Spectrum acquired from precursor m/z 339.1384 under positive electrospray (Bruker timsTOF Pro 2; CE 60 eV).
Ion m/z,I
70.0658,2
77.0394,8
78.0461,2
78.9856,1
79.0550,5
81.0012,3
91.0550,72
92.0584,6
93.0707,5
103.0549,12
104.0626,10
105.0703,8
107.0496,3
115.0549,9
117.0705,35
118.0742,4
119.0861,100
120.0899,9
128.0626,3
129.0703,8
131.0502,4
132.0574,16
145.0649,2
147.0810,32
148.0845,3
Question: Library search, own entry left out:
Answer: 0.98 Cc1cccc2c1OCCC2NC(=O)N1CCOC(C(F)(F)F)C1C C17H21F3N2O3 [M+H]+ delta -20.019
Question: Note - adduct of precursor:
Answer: [M+H]+
Question: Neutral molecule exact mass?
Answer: 338.1300
Question: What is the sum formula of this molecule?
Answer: C16H22N2O4S
Question: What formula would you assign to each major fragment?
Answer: 119.0861 C9H11+, 117.0705 C9H9+, 91.0550 C7H7+
Question: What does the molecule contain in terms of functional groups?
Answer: sulfone; urea; benzene ring; pyrrolidine
Question: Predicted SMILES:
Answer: Cc1cccc2c1OCCC2NC(=O)N1CCC(S(C)(=O)=O)C1
